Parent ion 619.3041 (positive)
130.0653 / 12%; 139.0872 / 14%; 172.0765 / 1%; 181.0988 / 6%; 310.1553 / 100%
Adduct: [2M+H]+
Formula: C18H19N3O2
Fragments: 310.1553 C18H20N3O2+; 181.0988 C9H13N2O2+; 139.0872 C7H11N2O+; 130.0653 C9H8N+
Diagnostic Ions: 130.0653 = indolylmethyl (quinolinium)
Groups: amide, benzene ring, pyridine, indole
Smiles: Cc1cc(=O)n(C)cc1NC(=O)CCc1c[nH]c2ccccc12
Name: N-(1,4-dimethyl-6-oxo-1,6-dihydropyridin-3-yl)-3-(1H-indol-3-yl)propanamide
Instrument: Bruker timsTOF Pro 2
Collision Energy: 20/40/60 eV combined
Ccs: 258.6
